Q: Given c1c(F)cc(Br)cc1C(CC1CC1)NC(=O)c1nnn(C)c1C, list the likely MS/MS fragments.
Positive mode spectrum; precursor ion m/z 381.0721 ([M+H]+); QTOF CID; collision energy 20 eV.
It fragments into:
(141.0776, 100) (C5H9N4O+), (124.0510, 91) (C5H6N3O+), (325.0101, 45) (C12H11BrFN4O+), (186.9556, 39) (C7H5BrF+), (162.0844, 28) (C11H11F+), (381.0727, 16) (C16H19BrFN4O+), (241.0029, 12) (C11H11BrF+), (161.0772, 9) (C11H10F+), (113.0711, 4), (147.0609, 3), (269.0101, 3), (123.0672, 3), (142.0621, 2)
Collision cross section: 184.4
